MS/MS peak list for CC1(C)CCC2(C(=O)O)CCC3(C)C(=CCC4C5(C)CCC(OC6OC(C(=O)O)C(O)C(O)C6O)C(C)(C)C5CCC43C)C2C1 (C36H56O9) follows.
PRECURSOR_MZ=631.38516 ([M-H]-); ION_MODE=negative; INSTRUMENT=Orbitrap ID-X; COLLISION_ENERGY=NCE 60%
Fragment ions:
57.03420(24) C3H5O-
59.01348(11) C2H3O2-
71.01346(16) C3H3O2-
72.99270(9) C2HO3-
75.00840(97) C2H3O3-
85.02914(100) C4H5O2-
95.01346(12) C5H3O2-
113.02413(34) C5H5O3-
